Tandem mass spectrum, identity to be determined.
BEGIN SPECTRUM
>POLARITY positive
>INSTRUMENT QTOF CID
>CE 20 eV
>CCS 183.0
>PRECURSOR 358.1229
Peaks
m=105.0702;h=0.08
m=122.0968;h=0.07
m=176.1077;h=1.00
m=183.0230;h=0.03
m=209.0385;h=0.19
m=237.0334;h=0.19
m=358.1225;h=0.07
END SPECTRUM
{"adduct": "[M+H]+", "formula": "C18H19N3O3S", "smiles": "Cc1occc1-c1nnc(SCCC(=O)NCCc2ccccc2)o1"}
